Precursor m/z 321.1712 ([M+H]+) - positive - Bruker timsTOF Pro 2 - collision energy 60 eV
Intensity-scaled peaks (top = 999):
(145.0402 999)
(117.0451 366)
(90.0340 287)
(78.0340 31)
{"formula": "C19H20N4O", "smiles": "CN1CCN(C(=O)c2cnn3ccccc23)C(c2ccccc2)C1"}
